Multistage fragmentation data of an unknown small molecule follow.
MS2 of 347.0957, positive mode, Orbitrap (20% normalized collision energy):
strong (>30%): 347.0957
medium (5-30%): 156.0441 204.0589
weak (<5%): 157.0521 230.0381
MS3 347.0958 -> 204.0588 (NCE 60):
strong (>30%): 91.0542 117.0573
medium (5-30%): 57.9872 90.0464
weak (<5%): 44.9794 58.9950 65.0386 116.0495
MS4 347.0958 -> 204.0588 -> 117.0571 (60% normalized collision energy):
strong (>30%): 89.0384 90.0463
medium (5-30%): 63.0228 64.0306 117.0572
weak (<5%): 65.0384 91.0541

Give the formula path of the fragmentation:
C19H15N4OS+ -(C9H5NO)-> C10H10N3S+ -(C2H3N2S)-> C8H7N+
- Precursor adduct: [M+H]+
- From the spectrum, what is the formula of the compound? C19H14N4OS
- Structure, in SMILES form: c1(Cc2ccccc2)nnc2n1N=C(c1cc3ccccc3o1)CS2
